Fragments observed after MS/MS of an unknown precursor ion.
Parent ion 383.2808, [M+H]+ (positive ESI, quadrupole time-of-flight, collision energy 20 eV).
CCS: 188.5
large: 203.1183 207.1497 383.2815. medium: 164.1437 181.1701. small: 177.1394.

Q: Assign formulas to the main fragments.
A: 207.1497 C12H19N2O+; 203.1183 C12H15N2O+; 181.1701 C11H21N2+
Q: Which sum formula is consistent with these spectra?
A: C23H34N4O
Q: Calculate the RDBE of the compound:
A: 9
Q: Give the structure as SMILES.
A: O=C(NCC1CCN(c2ccccc2)C1)NC1C2CCCC1CN(C1CC1)C2
